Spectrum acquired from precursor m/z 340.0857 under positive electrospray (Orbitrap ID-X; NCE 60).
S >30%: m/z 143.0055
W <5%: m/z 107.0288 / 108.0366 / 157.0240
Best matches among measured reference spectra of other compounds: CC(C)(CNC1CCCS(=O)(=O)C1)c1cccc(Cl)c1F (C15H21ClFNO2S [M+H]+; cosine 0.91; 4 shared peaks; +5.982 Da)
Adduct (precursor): [M+H]+
neutral_monoisotopic_mass: 339.0786
Molecular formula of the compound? C15H15ClFN3O3
What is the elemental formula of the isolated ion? C15H16ClFN3O3+
For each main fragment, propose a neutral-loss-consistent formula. 143.0055 C7H5ClF+
Structure, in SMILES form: CCCN(Cc1c(F)cccc1Cl)C(=O)c1cc(C(=O)O)[nH]n1
